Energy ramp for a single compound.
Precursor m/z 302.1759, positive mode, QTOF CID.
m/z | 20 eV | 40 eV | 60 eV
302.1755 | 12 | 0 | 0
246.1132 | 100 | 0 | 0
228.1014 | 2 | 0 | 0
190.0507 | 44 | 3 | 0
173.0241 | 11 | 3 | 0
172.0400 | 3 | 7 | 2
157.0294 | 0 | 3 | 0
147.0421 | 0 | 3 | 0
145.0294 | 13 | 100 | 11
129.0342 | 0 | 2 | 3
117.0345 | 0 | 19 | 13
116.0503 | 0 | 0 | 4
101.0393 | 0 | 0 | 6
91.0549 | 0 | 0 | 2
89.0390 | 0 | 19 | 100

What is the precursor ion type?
[M+H]+
Which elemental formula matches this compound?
C18H23NO3
SMILES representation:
CCC(C)N(C(=O)c1cc2ccccc2c(=O)o1)C(C)CC
